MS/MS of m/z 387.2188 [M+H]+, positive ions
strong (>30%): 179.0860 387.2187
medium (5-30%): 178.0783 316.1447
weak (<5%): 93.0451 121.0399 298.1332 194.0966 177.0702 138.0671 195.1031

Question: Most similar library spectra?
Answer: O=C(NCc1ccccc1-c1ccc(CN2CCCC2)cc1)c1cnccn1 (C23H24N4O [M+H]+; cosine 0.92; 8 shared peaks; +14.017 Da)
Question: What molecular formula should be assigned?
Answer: C24H26N4O
Question: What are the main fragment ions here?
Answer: 316.1447 C20H18N3O+, 179.0860 C14H11+, 178.0783 C14H10+, 93.0451 C5H5N2+
Question: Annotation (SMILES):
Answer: c1nc(C)cnc1C(=O)NCc1ccccc1-c1ccc(CN2CCCC2)cc1
Question: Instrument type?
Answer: Bruker timsTOF Pro 2
Question: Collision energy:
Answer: 20/40/60 eV combined
Question: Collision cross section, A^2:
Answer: 191.9
